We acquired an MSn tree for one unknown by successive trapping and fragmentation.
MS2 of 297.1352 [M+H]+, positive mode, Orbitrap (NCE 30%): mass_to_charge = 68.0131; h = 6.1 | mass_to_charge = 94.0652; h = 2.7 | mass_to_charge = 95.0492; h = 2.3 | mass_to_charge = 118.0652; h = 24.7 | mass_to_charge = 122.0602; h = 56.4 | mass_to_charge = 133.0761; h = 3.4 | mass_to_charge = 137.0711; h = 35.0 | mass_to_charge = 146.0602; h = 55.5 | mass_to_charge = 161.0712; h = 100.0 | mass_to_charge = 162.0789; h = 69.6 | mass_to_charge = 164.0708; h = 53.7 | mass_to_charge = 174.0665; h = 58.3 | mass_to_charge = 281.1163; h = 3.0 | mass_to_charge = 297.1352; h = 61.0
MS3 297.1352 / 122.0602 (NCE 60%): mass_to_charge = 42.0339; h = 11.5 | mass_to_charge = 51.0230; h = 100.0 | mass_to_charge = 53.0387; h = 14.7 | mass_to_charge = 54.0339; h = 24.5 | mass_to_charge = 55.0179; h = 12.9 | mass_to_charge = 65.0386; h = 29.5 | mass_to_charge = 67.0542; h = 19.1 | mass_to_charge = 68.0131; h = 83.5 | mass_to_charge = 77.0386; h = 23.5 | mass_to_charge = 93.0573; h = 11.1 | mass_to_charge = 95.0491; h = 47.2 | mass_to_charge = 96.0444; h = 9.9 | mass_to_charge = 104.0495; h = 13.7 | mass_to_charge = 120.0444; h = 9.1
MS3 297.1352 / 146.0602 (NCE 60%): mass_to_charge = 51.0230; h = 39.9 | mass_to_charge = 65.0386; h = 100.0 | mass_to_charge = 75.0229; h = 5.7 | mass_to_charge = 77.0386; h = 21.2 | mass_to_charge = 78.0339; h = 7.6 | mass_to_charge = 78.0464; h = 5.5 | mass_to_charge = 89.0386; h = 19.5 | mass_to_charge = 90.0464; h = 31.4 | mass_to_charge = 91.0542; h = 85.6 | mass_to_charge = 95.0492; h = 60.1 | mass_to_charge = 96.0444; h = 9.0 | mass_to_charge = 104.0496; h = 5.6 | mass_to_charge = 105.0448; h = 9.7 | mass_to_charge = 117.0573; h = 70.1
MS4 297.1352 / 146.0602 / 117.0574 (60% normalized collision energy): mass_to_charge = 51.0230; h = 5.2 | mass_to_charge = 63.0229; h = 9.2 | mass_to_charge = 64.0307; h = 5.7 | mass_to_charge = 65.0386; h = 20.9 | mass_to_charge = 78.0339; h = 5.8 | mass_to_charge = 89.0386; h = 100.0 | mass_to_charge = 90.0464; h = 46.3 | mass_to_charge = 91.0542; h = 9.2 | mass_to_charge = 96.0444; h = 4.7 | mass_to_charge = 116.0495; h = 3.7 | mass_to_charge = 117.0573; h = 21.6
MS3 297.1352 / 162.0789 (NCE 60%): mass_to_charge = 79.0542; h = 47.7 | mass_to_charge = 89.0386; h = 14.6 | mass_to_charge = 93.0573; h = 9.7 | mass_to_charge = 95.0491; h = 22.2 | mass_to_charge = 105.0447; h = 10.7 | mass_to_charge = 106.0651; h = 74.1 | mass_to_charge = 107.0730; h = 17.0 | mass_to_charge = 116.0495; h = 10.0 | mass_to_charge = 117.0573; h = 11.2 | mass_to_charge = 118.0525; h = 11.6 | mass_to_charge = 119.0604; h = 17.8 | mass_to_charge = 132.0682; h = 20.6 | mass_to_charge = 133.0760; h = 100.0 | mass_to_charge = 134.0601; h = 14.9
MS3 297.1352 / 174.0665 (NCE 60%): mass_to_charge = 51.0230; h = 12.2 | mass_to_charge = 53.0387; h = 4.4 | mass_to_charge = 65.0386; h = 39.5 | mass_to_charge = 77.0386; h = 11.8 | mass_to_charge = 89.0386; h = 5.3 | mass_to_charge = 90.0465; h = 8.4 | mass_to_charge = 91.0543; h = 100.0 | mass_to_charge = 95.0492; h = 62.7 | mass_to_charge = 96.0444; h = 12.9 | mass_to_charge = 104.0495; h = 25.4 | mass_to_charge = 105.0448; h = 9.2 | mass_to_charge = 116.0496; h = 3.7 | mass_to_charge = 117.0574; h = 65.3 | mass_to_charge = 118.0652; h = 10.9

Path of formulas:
C16H17N4O2+, minus C9H9N3O gives C7H8NO+
C16H17N4O2+, minus C7H9N3O gives C9H8NO+, minus CHO gives C8H7N+
C16H17N4O2+, minus C7H7N2O gives C9H10N2O+
C16H17N4O2+, minus C7H9NO gives C9H8N3O+
Q: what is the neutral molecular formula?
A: C16H16N4O2
Q: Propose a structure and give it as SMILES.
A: Cc1cc(N=Nc2ccc3c(c2)CCC(=O)N3)c(N)cc1O
